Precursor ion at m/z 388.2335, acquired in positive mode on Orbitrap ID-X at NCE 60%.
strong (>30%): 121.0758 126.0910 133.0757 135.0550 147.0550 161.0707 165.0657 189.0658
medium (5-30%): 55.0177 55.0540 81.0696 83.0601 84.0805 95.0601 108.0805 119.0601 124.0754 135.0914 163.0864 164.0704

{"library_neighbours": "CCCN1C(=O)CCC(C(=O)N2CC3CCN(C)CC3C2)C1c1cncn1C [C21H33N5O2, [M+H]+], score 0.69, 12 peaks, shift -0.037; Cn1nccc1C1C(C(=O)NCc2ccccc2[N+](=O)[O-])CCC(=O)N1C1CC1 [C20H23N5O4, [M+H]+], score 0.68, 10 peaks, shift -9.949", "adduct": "[M+H]+", "candidate_formulas": "C12H33N7O5S (-0.4 ppm), C16H34FNO8 (-1.6 ppm), C20H29N5O3 (-2.1 ppm), C19H37Cl2F2N (-2.3 ppm), C13H34N5O6P (+4.0 ppm); 24 CHNOPSFCl formulas within 5 ppm", "formula": "C20H29N5O3", "precursor_ion": "C20H30N5O3+", "fragments": "165.0657 C8H9N2O2+, 161.0707 C9H9N2O+, 147.0550 C8H7N2O+, 133.0757 C8H9N2+, 126.0910 C7H12NO+", "rdbe": "9", "groups": "amide; lactam; piperidine; imidazole", "smiles": "n1(C)cncc1C1C(C(=O)N2CCCC(CC(N)=O)C2)CCC(=O)N1C1CC1"}
